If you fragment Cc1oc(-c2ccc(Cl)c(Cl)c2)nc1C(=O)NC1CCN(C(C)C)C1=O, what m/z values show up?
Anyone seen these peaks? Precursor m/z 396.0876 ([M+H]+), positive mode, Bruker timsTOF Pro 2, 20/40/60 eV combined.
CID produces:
DOMINANT, over 30% | 396.0885 [C18H20Cl2N3O3+]; 183.9726 [C8H4Cl2N+]; 253.9781 [C11H6Cl2NO2+]
INTERMEDIATE, 5 to 30% | 378.0777 [C18H18Cl2N3O2+]; 84.0452 [C4H6NO+]; 126.0923 [C7H12NO+]; 211.9676 [C9H4Cl2NO+]; 252.9938 [C11H7Cl2N2O+]
